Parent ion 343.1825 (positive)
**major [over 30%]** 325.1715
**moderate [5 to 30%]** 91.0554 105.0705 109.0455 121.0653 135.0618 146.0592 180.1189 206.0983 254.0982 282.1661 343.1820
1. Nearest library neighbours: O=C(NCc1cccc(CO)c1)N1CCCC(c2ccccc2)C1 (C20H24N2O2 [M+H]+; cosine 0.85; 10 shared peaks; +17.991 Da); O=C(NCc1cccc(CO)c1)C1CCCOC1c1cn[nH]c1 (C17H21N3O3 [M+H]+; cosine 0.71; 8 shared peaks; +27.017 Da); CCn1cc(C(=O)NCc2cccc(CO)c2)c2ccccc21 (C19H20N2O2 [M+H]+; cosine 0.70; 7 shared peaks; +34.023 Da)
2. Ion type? [M+H]+
3. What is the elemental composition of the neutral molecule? C20H23FN2O2
4. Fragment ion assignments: 325.1715 C20H22FN2O+, 121.0653 C8H9O+, 109.0455 C7H6F+
5. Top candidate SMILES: O=C(NCc1cccc(CO)c1)N1CCCC1Cc1ccc(F)cc1
6. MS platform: Bruker timsTOF Pro 2
7. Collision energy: 20/40/60 eV combined
8. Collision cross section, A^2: 256.2
